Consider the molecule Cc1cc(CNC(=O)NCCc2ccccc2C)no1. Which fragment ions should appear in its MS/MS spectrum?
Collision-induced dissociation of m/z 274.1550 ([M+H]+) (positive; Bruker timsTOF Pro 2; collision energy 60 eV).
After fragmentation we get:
91.054	100	C7H7+
96.045	76	C5H6NO+
113.071	69	C5H9N2O+
92.058	64
117.071	49	C9H9+
84.045	35	C4H6NO+
153.064	6	C7H9N2O2+
CCS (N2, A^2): 236.2
